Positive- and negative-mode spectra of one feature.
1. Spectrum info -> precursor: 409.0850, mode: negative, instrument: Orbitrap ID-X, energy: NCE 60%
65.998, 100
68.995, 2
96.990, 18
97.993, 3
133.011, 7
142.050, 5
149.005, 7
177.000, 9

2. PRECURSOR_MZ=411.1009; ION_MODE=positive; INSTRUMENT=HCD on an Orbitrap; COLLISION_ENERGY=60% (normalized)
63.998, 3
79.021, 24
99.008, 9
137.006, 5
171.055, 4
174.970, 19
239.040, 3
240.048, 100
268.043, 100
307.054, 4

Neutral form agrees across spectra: 410.0923 from 409.0850 as [M-H]-, 410.0936 from 411.1009 as [M+H]+.
1. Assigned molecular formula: C21H18N2O5S
2. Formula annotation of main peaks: from the [M-H]- precursor, 177.000 C9H5O2S-; 149.005 C8H5OS-; 142.050 C6H8NO3-; 133.011 C8H5S-; 65.998 C3NO-
3. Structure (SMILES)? COCCOC(=O)C1=C(N)Oc2c(c(=O)sc3ccccc23)C1c1cccnc1
